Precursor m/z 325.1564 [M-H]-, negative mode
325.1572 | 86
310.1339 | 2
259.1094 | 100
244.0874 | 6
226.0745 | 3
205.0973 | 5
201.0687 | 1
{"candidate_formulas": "C10H24FN6O3P (+1.6 ppm), C19H22N2O3 (+1.9 ppm), C14H31ClN2S2 (+6.0 ppm), C14H20F2N6O (-9.2 ppm); 39 CHNOPSFCl formulas within 10 ppm", "formula": "C19H22N2O3", "fragments": "259.1094 C14H15N2O3-; 205.0973 C11H13N2O2-", "rdbe": "10", "smiles": "COc1ccc(NC(=O)C2CC3C=CC2C3)c(C(=O)NC2CC2)c1", "instrument": "Bruker timsTOF Pro 2", "collision_energy": "20 eV", "ccs": "183.7"}
